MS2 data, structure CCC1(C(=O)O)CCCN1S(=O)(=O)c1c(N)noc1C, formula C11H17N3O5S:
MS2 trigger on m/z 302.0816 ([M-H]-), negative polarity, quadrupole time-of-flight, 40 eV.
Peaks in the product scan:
strong (>30%): 97.041 [C4H5N2O-] 161.002 [C4H5N2O3S-]
medium (5-30%): 79.982 [H2NO2S-] 111.020 176.013 [C4H6N3O3S-]
weak (<5%): 96.032 113.060 [C6H9O2-] 142.991 [C4H3N2O2S-]
Collision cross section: 161.2
